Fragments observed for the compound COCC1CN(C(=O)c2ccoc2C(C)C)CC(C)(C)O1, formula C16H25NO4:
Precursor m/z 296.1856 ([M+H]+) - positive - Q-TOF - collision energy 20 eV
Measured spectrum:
137.061 ... 100 C8H9O2+
296.187 ... 59 C16H26NO4+
225.113 ... 7 C12H17O4+
264.160 ... 5 C15H22NO3+
278.176 ... 4 C16H24NO3+
142.123 ... 4 C8H16NO+
116.071 ... 3 C5H10NO2+
84.081 ... 2 C5H10N+
Ion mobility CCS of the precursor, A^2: 169.3
